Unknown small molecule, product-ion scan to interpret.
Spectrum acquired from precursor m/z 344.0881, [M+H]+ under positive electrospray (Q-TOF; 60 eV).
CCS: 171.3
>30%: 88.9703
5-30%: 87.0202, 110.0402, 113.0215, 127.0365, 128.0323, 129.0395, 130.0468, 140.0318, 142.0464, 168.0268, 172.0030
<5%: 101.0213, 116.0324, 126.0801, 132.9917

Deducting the [M+H]+ adduct from the precursor gives 344.0881 - 1.0073 = 343.0808 Da.
Of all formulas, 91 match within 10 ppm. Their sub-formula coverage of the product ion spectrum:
C15H19FNO3PS +0.3 ppm, 82%
C11H16F3N3O4S -1.6 ppm, 94%
C14H15F2N3O3S +1.8 ppm, 100%
C12H20F2NO4PS -3.1 ppm, 90%
C10H19F5NO2PS +4.1 ppm, 77%
Highest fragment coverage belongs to C14H15F2N3O3S, which deviates by +1.8 ppm and has RDBE 8.
Fragment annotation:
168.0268 C8H7FNS+, loss of C6H9FN2O3
142.0464 C7H6F2N+, loss of C7H10N2O3S
140.0318 C7H4F2N+, loss of C7H12N2O3S
130.0468 C6H6F2N+, loss of C8H10N2O3S
128.0323 C6H4F2N+, loss of C8H12N2O3S
110.0402 C6H5FN+, loss of C8H11FN2O3S
88.9703 C2HO2S+, loss of C12H15F2N3O
Q: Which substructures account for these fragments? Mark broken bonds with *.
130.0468 *Nc1ccc(F)c(F)c1
128.0323 *Nc1ccc(F)c(F)c1
88.9703 *C(=O)CS(*)=O
Everything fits N-(3,4-difluorophenyl)-2-{[3-(propan-2-yl)-1,2,4-oxadiazol-5-yl]methanesulfinyl}acetamide, C14H15F2N3O3S, SMILES CC(C)c1noc(CS(=O)CC(=O)Nc2ccc(F)c(F)c2)n1.
